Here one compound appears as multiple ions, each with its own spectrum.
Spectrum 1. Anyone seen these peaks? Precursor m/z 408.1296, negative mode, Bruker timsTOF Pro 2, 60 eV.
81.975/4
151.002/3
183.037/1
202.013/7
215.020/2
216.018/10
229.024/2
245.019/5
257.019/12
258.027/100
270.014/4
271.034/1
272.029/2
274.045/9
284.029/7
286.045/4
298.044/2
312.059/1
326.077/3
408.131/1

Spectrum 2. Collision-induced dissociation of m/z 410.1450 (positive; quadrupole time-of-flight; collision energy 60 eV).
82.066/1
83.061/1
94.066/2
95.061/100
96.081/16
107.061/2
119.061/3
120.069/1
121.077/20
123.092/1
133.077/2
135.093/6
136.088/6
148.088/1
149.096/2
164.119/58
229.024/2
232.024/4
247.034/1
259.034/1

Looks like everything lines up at 409.1369 from 408.1296 as [M-H]-; 409.1377 from 410.1450 as [M+H]+ neutral.
Best-fit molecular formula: C21H20FN5OS
For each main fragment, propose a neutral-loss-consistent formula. from the [M+H]+ precursor, 96.081 C6H10N+
Library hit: 6-(4-fluorophenyl)-2-{[3-(1H-imidazol-2-yl)piperidin-1-yl]methyl}-3H,4H-thieno[3,2-d]pyrimidin-4-one
Structure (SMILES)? O=c1[nH]c(CN2CCCC(c3ncc[nH]3)C2)nc2cc(-c3ccc(F)cc3)sc12
